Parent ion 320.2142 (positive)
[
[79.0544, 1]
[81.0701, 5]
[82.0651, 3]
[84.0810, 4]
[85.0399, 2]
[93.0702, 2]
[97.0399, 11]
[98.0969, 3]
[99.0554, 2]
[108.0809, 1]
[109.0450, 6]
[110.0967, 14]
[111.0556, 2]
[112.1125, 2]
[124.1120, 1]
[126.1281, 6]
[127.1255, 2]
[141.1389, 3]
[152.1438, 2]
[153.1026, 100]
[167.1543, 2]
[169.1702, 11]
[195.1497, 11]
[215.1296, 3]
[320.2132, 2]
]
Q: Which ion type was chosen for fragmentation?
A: [M+H]+
Q: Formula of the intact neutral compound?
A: C18H26FN3O
Q: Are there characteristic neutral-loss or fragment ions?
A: 109.0450 = fluorobenzyl
Q: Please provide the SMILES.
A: CC(C)N1C2CCC1CN(C(=O)NCc1cccc(F)c1)CC2
Q: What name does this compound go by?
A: N-[(3-fluorophenyl)methyl]-9-(propan-2-yl)-3,9-diazabicyclo[4.2.1]nonane-3-carboxamide
Q: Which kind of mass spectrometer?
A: Bruker timsTOF Pro 2
Q: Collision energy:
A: 40 eV
Q: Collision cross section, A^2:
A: 172.2
